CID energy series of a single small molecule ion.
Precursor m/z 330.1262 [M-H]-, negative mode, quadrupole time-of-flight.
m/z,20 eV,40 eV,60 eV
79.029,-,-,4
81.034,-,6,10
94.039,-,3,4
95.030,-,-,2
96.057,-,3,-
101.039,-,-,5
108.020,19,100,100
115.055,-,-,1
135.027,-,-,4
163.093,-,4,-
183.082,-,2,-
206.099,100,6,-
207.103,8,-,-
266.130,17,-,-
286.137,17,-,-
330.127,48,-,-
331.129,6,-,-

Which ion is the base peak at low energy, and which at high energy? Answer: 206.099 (C12H13FNO-) and 108.020 (C4H2N3O-), respectively.
FRAGMENTS: 286.137 C16H17FN3O-, 266.130 C16H16N3O-, 206.099 C12H13FNO-, 108.020 C4H2N3O-
FORMULA: C17H18FN3O3
SMILES: CC1(C)CC1(C(=O)Nc1ccn(CC(=O)O)n1)c1ccc(F)cc1
NAME: 2-{3-[1-(4-fluorophenyl)-2,2-dimethylcyclopropaneamido]-1H-pyrazol-1-yl}acetic acid
